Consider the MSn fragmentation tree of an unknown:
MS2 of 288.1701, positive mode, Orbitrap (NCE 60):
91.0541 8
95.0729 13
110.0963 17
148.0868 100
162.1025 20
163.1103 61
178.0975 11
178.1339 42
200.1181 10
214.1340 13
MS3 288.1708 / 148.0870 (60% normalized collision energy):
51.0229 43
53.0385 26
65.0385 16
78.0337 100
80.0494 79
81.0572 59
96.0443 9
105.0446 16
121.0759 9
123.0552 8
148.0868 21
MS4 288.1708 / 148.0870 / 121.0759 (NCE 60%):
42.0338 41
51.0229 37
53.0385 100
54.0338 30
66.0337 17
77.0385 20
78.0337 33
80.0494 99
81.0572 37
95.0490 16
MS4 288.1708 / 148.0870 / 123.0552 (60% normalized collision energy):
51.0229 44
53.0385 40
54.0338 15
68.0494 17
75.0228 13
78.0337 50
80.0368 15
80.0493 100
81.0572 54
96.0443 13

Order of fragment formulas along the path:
C16H22N3O2+, minus C8H12O2 gives C8H10N3+, minus CHN gives C7H9N2+
Which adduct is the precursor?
[M+H]+
Deduce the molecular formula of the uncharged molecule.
C16H21N3O2
Candidate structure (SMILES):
CC(C)(C)c1ccnc(N2CCOC(c3ccco3)C2)n1
